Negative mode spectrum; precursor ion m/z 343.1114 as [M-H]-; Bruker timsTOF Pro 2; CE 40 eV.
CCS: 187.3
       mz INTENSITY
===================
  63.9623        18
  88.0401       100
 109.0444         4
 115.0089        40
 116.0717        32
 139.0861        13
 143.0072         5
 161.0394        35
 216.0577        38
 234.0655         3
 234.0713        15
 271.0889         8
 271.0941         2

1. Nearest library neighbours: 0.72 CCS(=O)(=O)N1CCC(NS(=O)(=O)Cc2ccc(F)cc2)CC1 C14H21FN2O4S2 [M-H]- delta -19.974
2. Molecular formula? C15H21FN2O4S
3. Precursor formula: C15H20FN2O4S-
4. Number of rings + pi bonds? 6
5. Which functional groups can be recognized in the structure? amide, methoxy, sulfonamide, benzene ring, piperidine, aryl fluoride
6. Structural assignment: COCC(=O)N1CCC(NS(=O)(=O)Cc2cccc(F)c2)CC1
